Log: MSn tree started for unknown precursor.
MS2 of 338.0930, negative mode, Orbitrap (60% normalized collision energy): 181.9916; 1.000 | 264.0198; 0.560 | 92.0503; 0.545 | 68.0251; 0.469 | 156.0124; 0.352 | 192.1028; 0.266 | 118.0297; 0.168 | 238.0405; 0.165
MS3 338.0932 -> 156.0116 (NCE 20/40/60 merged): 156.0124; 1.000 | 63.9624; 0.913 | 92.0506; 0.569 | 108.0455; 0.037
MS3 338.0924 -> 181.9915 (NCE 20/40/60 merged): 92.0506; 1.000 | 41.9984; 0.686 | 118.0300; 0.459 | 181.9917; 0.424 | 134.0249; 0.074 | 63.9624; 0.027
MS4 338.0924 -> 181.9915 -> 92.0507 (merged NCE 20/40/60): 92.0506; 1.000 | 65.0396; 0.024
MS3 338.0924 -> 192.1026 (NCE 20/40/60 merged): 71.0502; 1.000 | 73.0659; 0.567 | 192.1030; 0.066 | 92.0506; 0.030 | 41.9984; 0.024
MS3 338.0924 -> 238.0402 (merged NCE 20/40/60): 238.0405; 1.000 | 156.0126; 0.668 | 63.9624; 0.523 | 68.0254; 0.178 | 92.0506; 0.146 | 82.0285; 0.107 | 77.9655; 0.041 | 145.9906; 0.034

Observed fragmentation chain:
C13H16N5O4S- -(C7H10N4O2)-> C6H6NO2S-
C13H16N5O4S- -(C6H12N4O)-> C7H4NO3S-
C13H16N5O4S- -(C2H2N4O2S)-> C11H14NO2-
C13H16N5O4S- -(C5H8O2)-> C8H8N5O2S-
1. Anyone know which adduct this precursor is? [M-H]-
2. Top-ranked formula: C13H17N5O4S
3. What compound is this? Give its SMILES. CCCCOC(=O)Nc1ccc(S(=O)(=O)Nn2cnnc2)cc1
